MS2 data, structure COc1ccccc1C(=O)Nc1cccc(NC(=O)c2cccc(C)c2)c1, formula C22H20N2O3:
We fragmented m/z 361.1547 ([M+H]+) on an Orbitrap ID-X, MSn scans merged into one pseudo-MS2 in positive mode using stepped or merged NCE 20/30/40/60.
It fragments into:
[51.0230/193,53.0386/51,54.0464/29,63.0229/132,64.0307/61,77.0385/137,79.0541/42,92.0256/304,95.0491/536,105.0447/80,135.0439/999,361.1548/67]
